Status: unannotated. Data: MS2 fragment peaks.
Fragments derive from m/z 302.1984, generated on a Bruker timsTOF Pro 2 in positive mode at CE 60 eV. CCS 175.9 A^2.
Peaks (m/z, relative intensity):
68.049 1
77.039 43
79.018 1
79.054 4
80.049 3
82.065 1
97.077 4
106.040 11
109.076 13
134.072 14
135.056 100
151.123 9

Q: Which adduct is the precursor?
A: [M+H]+
Q: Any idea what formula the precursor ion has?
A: C16H24N5O+
Q: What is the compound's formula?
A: C16H23N5O
Q: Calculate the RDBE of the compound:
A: 8
Q: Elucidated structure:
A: Cc1cc(C)n(CC(C)CNC(=O)c2cc(C3CC3)[nH]n2)n1
Q: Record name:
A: 5-cyclopropyl-N-[3-(3,5-dimethyl-1H-pyrazol-1-yl)-2-methylpropyl]-1H-pyrazole-3-carboxamide
